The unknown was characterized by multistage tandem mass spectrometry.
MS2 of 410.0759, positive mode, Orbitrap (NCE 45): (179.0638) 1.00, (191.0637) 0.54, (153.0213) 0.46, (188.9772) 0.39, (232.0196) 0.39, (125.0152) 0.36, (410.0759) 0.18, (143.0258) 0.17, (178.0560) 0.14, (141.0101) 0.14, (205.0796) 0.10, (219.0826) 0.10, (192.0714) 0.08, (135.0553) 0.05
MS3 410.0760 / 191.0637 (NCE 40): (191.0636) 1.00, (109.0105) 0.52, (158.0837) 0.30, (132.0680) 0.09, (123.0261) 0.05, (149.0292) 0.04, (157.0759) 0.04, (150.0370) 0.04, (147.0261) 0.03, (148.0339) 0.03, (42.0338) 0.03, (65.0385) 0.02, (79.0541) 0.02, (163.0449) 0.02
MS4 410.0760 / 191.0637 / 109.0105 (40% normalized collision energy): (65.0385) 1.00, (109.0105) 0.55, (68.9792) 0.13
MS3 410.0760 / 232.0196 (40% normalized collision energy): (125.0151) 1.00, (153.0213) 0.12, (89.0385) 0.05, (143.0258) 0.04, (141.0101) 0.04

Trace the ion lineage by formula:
C18H21ClN3O2S2+, minus C8H10ClNO2S gives C10H11N2S+, minus C4H6N2 gives C6H5S+
C18H21ClN3O2S2+, minus C9H10N2S gives C9H11ClNO2S+
adduct	[M+H]+
formula	C18H20ClN3O2S2
smiles	Cc1nn(CCNS(=O)(=O)c2cccc(Cl)c2C)c(C)c1-c1ccsc1
